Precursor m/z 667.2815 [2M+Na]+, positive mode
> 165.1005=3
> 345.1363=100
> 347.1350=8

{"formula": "C15H22N4O2S", "fragments": "165.1005 C7H14N2NaO+", "smiles": "CCSc1ccc(NC(=O)N2CCCC(NC(C)=O)C2)cn1", "instrument": "Bruker timsTOF Pro 2", "collision_energy": "stepped 20/40/60 eV", "ccs": "247.2"}
